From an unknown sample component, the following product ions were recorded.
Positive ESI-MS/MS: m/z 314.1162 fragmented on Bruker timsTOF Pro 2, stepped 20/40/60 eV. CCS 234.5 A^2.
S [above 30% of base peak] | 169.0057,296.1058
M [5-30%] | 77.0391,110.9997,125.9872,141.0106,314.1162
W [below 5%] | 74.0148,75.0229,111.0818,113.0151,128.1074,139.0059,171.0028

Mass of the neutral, [M+H]+ basis: 314.1162 - 1.0073 = 313.1089 Da
Accurate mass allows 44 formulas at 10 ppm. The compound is C15H20ClNO4 (+2.7 ppm, 6 rings plus double bonds).
Interpreting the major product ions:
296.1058 C15H19ClNO3+, loss of water (H2O)
169.0057 C8H6ClO2+, loss of C7H15NO2
141.0106 C7H6ClO+, loss of C8H15NO3
128.1074 C7H14NO+, loss of C8H7ClO3
125.9872 C6H3ClO+, loss of C9H18NO3
113.0151 C6H6Cl+, loss of C9H15NO4
110.9997 C6H4Cl+, loss of C9H17NO4
77.0391 C6H5+, loss of C9H16ClNO4; phenyl
Fragment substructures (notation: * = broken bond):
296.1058 *CC1(CNC(=O)c2ccc(Cl)c(OC)c2)CCOCC1
169.0057 *C(=O)c1ccc(Cl)c(OC)c1
141.0106 *c1ccc(Cl)c(OC)c1
128.1074 *CC1(CN*)CCOCC1
Verdict: C1(CO)(CNC(=O)c2ccc(Cl)c(OC)c2)CCOCC1 (formula C15H20ClNO4).
